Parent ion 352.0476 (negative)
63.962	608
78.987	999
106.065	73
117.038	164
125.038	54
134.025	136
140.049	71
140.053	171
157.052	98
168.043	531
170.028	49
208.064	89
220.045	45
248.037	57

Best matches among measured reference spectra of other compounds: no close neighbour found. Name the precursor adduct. [M-H]-. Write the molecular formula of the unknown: C13H14F3NO5S. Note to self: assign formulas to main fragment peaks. 170.028 C7H8NO2S-, 134.025 C7H4NO2-, 78.987 CH3O2S-, 63.962 O2S-. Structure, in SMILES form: CC(CC(=O)Nc1cc(C(=O)O)cc(S(C)(=O)=O)c1)C(F)(F)F. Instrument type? Bruker timsTOF Pro 2. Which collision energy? 60 eV. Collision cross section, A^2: 185.1.
